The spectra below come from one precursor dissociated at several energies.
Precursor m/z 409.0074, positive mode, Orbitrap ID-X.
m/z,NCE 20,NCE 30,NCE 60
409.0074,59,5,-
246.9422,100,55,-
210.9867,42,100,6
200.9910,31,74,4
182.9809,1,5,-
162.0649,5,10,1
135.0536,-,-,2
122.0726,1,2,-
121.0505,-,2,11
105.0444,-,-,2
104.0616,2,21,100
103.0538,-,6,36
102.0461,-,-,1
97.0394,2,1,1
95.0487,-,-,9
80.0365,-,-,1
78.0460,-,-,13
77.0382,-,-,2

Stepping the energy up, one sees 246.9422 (C8H8BrO2S+) lose its lead to 104.0616 (C8H8+).
- What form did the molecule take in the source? [M+H]+
- MolecularFormula: C14H13BrN6O2S
- Translate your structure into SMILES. CCc1cc(S(=O)(=O)Nc2ncnn2-c2ncccn2)ccc1Br
